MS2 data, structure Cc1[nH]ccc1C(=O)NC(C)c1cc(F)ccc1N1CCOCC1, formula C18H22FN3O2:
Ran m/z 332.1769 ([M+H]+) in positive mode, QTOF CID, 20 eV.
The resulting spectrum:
Small: m/z 182.099 [C10H13FNO+]
Medium: m/z 151.087, 225.140 [C12H18FN2O+]
Large: m/z 108.045 [C6H6NO+], 208.114 [C12H15FNO+], 332.177 [C18H23FN3O2+]
